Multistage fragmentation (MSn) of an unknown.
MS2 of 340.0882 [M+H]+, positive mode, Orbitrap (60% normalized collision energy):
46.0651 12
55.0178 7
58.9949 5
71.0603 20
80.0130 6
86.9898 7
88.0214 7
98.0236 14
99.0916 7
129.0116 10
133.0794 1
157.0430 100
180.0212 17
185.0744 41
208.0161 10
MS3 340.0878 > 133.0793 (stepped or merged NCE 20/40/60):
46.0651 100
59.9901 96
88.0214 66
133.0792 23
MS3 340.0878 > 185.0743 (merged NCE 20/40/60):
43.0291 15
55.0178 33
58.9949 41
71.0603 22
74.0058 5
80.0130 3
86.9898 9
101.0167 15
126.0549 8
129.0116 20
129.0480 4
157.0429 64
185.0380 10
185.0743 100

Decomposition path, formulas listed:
C15H19ClN3O2S+ -(C10H6ClNO2)-> C5H13N2S+
C15H19ClN3O2S+ -(C7H6ClNO)-> C8H13N2OS+
Formula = C15H18ClN3O2S
Name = (2Z)-N-(4-chlorophenyl)-3-ethyl-2-(ethylimino)-4-oxo-1,3-thiazinane-6-carboxamide
Smiles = CCN=C1SC(C(=O)Nc2ccc(Cl)cc2)CC(=O)N1CC
